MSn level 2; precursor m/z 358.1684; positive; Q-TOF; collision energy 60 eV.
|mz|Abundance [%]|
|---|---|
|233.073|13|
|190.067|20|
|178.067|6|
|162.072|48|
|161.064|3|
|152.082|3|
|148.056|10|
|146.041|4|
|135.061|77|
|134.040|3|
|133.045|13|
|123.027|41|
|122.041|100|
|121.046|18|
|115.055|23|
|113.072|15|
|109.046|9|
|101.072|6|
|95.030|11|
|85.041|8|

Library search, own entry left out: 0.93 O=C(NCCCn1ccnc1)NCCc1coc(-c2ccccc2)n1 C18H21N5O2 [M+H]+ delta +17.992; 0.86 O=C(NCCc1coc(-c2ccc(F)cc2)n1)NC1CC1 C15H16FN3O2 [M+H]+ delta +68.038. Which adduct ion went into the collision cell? [M+H]+. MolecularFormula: C18H20FN5O2. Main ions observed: 233.073 C12H10FN2O2+, 190.067 C11H9FNO+, 162.072 C10H9FN+, 113.072 C5H9N2O+, 95.030 C6H4F+. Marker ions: 109.046 = fluorobenzyl. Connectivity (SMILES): O=C(NCCCn1ccnc1)NCCc1coc(-c2ccc(F)cc2)n1.
